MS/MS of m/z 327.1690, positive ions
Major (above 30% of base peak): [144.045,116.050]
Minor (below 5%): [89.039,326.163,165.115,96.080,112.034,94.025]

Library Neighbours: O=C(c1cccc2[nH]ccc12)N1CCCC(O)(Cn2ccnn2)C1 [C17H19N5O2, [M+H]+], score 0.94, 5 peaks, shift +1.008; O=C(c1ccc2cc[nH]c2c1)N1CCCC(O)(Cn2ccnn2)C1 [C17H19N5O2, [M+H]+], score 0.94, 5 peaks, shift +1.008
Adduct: [M+Na]+
Formula: C17H24N2O3
Fragments: 144.045 C9H6NO+; 116.050 C8H6N+; 89.039 C7H5+
Smiles: COCCN1CCCN(C(=O)C(C)c2ccccc2)CC1=O
Instrument: Bruker timsTOF Pro 2
Collision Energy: stepped 20/40/60 eV
Ccs: 167.9
